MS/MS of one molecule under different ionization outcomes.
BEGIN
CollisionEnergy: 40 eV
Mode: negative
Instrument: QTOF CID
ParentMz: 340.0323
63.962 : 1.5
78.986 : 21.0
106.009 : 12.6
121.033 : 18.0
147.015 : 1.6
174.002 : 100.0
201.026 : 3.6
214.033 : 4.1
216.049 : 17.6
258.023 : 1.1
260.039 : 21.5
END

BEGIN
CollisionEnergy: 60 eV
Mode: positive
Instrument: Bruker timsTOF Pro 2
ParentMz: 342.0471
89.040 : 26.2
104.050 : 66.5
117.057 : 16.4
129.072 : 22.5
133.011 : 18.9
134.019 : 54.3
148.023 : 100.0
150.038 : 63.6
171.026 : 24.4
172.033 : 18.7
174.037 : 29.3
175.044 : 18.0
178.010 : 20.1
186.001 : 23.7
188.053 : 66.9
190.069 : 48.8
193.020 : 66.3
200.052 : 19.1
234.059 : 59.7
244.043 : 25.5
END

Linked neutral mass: 341.0396 from 340.0323 as [M-H]-, 341.0398 from 342.0471 as [M+H]+
Q: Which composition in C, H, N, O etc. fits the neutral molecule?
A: C14H15NO5S2
Q: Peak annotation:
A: from the [M+H]+ precursor, 200.052 C12H10NS+; 150.038 C8H8NS+; 133.011 C8H5S+
Q: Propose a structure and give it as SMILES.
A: CC(C)(C(=O)Nc1ccc2sc(C(=O)O)cc2c1)S(C)(=O)=O
